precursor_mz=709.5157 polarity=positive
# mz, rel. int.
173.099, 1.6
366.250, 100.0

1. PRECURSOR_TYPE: [2M+Na]+
2. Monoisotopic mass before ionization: 343.2624
3. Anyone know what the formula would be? C21H33N3O
4. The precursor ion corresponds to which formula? C42H66N6NaO2+
5. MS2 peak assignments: 366.250 C21H33N3NaO+
6. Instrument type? Bruker timsTOF Pro 2
7. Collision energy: 20/40/60 eV combined
8. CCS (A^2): 278.9
